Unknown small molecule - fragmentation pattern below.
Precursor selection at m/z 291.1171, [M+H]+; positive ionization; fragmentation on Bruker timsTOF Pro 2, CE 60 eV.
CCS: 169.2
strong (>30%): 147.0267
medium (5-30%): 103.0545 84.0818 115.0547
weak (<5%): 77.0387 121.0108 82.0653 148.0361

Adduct [M+H]+ -> M = 291.1171 - 1.0073 = 290.1098 Da
We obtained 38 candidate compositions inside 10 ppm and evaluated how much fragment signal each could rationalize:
C15H18N2O2S +3.2 ppm, 100%
C12H17ClF2N4 -4.0 ppm, 95%
C8H15FN8OS +8.5 ppm, 99%
C10H16F2N6S -9.3 ppm, 100%
Coverage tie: C15H18N2O2S and C10H16F2N6S. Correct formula C15H18N2O2S, mass error +3.2 ppm, RDBE 8.
Taking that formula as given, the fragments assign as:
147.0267 C9H7S+, loss of C6H12N2O2
84.0818 C5H10N+, loss of C10H9NO2S
These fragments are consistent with N-[(1-benzothiophen-2-yl)methyl]-3-hydroxy-3-methylpyrrolidine-1-carboxamide, C15H18N2O2S (CC1(O)CCN(C(=O)NCc2cc3ccccc3s2)C1).
